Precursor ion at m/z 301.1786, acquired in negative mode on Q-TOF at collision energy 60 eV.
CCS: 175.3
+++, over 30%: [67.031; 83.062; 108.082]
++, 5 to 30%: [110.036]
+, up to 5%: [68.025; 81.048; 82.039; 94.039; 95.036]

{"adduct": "[M-H]-", "formula": "C15H22N6O", "smiles": "CC(C)n1ncnc1CNC(=O)c1ccnn1C1CCCC1", "name": "1-cyclopentyl-N-{[1-(propan-2-yl)-1H-1,2,4-triazol-5-yl]methyl}-1H-pyrazole-5-carboxamide"}
